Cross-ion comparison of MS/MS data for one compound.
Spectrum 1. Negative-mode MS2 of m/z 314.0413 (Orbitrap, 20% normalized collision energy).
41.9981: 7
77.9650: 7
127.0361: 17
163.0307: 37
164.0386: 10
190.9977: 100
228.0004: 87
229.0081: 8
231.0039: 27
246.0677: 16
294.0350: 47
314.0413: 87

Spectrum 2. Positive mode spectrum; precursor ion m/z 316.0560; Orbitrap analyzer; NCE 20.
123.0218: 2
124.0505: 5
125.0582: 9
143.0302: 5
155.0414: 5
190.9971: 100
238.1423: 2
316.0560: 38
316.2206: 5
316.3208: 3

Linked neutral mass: 315.0486 from 314.0413 as [M-H]-, 315.0487 from 316.0560 as [M+H]+
{"formula": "C12H11F2N3O3S", "fragments": "from the [M-H]- precursor, 294.0350 C12H9FN3O3S-; 127.0361 C7H5F2-; 77.9650 NO2S-", "smiles": "Cc1cc(F)c(S(=O)(=O)Nc2nnc(C3CC3)o2)cc1F"}
